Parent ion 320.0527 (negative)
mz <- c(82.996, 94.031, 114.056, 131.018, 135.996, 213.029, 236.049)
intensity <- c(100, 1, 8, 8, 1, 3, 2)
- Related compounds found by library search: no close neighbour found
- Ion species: [M-H]-
- Monoisotopic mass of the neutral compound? 321.0590
- Possible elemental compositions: C16H16ClNO2S (+3.0 ppm), C10H11N9S2 (+6.5 ppm), C11H10F3N3O5 (+8.5 ppm); 78 CHNOPSFCl formulas within 10 ppm
- Which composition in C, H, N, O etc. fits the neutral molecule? C16H16ClNO2S
- Give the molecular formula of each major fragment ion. 114.056 C5H8NO2-, 82.996 C4H3S-
- Structure, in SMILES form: O=C(NC(c1ccc(Cl)cc1)c1cccs1)C1CCOC1
- Which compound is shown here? N-[(4-chlorophenyl)(thiophen-2-yl)methyl]oxolane-3-carboxamide
- Which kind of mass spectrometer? Bruker timsTOF Pro 2
- Energy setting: 40 eV
- CCS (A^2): 176.2
